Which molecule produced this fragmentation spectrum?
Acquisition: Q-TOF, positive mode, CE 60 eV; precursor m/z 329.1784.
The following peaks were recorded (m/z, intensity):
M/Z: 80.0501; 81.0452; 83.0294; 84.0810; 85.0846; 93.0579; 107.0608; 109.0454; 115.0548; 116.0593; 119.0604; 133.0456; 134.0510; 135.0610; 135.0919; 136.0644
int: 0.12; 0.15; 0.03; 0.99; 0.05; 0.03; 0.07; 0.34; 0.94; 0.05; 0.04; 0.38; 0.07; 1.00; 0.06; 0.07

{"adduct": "[M+H]+", "neutral_mass": "328.1699", "fragments": "135.0610 C9H8F+; 133.0456 C9H6F+; 115.0548 C9H7+; 109.0454 C7H6F+; 84.0810 C5H10N+", "diagnostic_ions": "109.0454 = fluorobenzyl; 84.0810 = tetrahydropyridinium (piperidine type)", "formula": "C18H21FN4O", "rdbe": "10", "smiles": "O=C(NC1CCc2c(F)cccc21)N1CCCCC1c1cn[nH]c1"}
